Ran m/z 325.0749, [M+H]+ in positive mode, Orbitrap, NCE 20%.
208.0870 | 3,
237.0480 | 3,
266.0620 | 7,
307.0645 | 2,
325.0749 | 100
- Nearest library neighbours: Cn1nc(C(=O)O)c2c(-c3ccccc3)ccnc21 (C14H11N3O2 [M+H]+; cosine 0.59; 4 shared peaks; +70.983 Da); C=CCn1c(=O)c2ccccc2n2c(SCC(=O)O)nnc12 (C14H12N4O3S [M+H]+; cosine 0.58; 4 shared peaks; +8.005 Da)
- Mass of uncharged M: 324.0681
- So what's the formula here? C16H12N4O2S
- Give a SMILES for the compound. O=C(O)CSc1nnc2n(-c3ccccc3)c3ccccc3n12
